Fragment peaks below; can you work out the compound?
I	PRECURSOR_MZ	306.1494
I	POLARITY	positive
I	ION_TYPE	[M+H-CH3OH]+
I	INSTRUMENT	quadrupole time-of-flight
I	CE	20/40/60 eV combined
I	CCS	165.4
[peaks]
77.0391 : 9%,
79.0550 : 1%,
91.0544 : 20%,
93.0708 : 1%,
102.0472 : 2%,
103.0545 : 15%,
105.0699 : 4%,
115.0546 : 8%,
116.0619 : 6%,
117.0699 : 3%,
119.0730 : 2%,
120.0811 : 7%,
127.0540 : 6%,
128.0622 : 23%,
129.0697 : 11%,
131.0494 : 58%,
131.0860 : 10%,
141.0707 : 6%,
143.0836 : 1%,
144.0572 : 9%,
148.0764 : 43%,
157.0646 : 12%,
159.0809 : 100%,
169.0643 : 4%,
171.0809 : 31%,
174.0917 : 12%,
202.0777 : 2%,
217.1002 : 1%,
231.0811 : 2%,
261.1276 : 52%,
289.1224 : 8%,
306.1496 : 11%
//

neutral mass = 337.1678
fragments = 159.0809 C11H11O+, 148.0764 C9H10NO+, 131.0494 C9H7O+
formula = C21H23NO3
smiles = Cc1c(C(C)NC(=O)Cc2cccc(COC)c2)oc2ccccc12
